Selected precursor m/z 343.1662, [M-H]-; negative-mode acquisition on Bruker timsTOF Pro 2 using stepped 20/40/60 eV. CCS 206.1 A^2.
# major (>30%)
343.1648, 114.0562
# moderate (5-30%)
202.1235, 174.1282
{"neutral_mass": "344.1736", "formula": "C19H24N2O4", "groups": "carboxylic acid; amide; lactam; benzene ring; pyrrolidine", "smiles": "CC(C)c1ccc(N2CCC(C(=O)N3CCC(C(=O)O)C3)C2=O)cc1"}
